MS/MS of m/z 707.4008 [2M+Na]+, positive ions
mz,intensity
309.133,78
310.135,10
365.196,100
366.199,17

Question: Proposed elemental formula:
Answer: C19H26N4O2
Question: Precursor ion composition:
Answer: C38H52N8NaO4+
Question: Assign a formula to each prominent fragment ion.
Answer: 365.196 C19H26N4NaO2+; 309.133 C15H18N4NaO2+
Question: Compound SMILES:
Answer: c1(C(=O)N2CCc3cc(OCCC)ccc3C2)cn(C(C)(C)C)nn1
Question: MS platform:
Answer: Bruker timsTOF Pro 2
Question: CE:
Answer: 60 eV
Question: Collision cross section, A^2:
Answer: 289.3
